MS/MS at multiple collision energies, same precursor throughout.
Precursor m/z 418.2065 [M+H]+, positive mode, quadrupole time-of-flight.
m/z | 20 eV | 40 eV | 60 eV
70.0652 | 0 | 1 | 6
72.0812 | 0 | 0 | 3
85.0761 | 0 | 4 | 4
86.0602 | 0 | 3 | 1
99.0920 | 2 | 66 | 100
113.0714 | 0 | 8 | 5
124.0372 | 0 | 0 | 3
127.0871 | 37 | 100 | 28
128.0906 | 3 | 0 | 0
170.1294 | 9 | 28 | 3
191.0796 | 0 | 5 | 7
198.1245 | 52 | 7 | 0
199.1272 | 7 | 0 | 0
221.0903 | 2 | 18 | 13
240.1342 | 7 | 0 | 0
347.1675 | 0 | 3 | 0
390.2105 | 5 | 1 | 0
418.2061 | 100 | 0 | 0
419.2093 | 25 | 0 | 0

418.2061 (C18H27F3N5O3+) dominates at low energy and 99.0920 (C5H11N2+) at high energy.
Fragments: 221.0903 C9H12F3N2O+, 170.1294 C8H16N3O+, 127.0871 C6H11N2O+, 99.0920 C5H11N2+
Formula: C18H26F3N5O3
Smiles: C1CN(CC(=O)N2CCOCC2c2c(C)nn(CC(F)(F)F)c2C)CC(=O)N1C
